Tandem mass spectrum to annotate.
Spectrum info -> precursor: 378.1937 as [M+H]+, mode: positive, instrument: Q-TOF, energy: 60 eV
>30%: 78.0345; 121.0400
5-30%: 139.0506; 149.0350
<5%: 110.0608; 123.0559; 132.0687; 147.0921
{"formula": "C21H23N5O2", "groups": "amide; benzene ring; pyridine; piperidine; imidazole", "smiles": "CCc1nc2ccccc2n1C1CCCN(C(=O)c2ccc(C(N)=O)cn2)C1"}
